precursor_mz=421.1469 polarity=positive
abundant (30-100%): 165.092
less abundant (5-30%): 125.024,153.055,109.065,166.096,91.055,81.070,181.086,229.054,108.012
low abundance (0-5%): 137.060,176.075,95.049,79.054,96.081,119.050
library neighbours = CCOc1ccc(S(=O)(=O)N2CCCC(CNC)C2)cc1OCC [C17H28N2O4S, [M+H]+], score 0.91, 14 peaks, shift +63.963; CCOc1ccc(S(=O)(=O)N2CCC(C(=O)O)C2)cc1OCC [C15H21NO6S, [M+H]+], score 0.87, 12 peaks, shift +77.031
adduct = [M+H]+
candidate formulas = C13H25ClN10S2 (+0.6 ppm), C17H28N2O6S2 (+1.8 ppm), C23H23F3O2S (+6.0 ppm), C15H23ClF2N8S (-6.4 ppm), C17H25FN2O7S (+7.1 ppm); 199 CHNOPSFCl formulas within 10 ppm
formula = C17H28N2O6S2
fragments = 165.092 C10H13O2+, 109.065 C7H9O+, 91.055 C7H7+
smiles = CCOc1ccc(S(=O)(=O)NC2CCCCC2NS(C)(=O)=O)cc1OCC
instrument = Bruker timsTOF Pro 2
collision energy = 40 eV
ccs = 206.2
